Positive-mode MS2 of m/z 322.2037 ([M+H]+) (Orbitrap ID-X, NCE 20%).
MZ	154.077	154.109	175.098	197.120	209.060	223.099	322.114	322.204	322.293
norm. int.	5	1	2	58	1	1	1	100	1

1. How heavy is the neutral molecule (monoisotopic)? 321.1965
2. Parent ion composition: C16H25FN5O+
3. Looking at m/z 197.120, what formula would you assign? C9H14FN4+
4. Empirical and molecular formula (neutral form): C16H24FN5O
5. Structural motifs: urea, piperazine, pyrimidine, aryl fluoride
6. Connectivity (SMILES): Cc1ncnc(N2CCN(C(=O)NC3CCCCC3)CC2)c1F
